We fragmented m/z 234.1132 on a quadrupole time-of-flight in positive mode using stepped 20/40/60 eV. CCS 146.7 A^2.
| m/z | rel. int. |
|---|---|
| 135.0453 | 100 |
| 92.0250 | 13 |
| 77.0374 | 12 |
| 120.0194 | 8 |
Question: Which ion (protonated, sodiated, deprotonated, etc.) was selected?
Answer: [M+H-H2O]+
Question: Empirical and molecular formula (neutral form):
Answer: C13H17NO4
Question: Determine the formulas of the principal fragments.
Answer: 135.0453 C8H7O2+, 92.0250 C6H4O+, 77.0374 C6H5+
Question: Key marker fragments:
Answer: 135.0453 = methylenedioxybenzyl or methoxybenzoyl, 77.0374 = phenyl
Question: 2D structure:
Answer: COc1ccccc1C(=O)NC(C(=O)O)C(C)C
